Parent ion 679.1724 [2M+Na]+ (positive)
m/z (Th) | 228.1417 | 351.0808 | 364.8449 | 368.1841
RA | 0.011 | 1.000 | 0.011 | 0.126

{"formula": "C14H20N2O3S2", "fragments": "351.0808 C14H20N2NaO3S2+", "instrument": "Bruker timsTOF Pro 2", "collision_energy": "20/40/60 eV combined", "ccs": "261.4"}
